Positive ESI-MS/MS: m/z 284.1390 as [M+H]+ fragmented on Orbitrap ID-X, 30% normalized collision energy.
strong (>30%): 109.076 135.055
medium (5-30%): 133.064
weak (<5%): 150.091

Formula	C16H17N3O2
Groups	alcohol, urea, benzene ring, pyridine
Smiles	Cc1cnccc1NC(=O)NC1c2ccccc2CC1O
